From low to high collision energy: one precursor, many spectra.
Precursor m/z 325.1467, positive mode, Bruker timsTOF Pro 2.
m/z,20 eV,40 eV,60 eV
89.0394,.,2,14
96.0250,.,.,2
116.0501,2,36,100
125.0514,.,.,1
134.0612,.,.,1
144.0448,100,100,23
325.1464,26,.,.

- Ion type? [M+H]+
- Annotate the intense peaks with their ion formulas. 144.0448 C9H6NO+
- Suggest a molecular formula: C18H17FN4O
- SMILES: O=C(NC1CCN(c2ncccc2F)C1)c1ccc2[nH]ccc2c1
